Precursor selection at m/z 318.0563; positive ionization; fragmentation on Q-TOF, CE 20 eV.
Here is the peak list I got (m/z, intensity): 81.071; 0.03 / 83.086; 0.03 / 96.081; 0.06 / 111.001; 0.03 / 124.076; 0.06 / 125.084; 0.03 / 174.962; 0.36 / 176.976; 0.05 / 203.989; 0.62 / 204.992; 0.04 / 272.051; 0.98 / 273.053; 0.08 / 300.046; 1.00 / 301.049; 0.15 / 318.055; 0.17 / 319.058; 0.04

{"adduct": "[M+H]+", "formula": "C13H16ClNO4S", "smiles": "CCC1C(C(=O)O)CCN1S(=O)(=O)c1cccc(Cl)c1"}
